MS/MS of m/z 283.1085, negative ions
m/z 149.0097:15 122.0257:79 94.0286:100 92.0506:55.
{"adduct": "[M-H]-", "formula": "C16H16N2O3", "fragments": "122.0257 C6H4NO2-; 94.0286 C5H4NO-; 92.0506 C6H6N-", "name": "N-(2,3-dihydro-1,4-benzodioxin-5-yl)-2-(phenylamino)acetamide", "smiles": "O=C(CNc1ccccc1)Nc1cccc2c1OCCO2", "instrument": "Bruker timsTOF Pro 2", "collision_energy": "60 eV", "ccs": "171.3"}
